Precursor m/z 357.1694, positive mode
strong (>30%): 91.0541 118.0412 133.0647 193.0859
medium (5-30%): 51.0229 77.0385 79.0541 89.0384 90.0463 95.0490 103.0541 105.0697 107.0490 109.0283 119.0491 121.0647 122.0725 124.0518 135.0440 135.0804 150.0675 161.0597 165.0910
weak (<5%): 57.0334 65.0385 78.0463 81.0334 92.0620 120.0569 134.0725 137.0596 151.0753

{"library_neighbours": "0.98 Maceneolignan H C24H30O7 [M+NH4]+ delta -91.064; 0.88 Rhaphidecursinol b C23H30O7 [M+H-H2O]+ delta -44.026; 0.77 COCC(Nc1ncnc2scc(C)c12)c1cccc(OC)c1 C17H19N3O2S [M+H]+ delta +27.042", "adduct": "[M+H-H2O]+", "formula": "C21H26O6", "precursor_ion": "C21H25O5+", "diagnostic_ions": "91.0541 = benzyl/tropylium, 77.0385 = phenyl", "rdbe": "9", "class": "Lignans, neolignans and related compounds", "np_class": "Shikimates and Phenylpropanoids > Lignans", "name": "Myrislignan", "smiles": "C=CCc1cc(OC)c(OC(C)C(O)c2ccc(O)c(OC)c2)c(OC)c1", "main_family": "Myristicaceae", "instrument": "Orbitrap ID-X, MSn scans merged into one pseudo-MS2", "collision_energy": "merged NCE 15/20/40/60"}
